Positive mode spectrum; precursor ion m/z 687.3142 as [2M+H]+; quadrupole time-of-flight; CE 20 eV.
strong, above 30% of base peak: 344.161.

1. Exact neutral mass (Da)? 343.1532
2. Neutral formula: C18H21N3O4
3. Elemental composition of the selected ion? C36H43N6O8+
4. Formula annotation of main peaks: 344.161 C18H22N3O4+
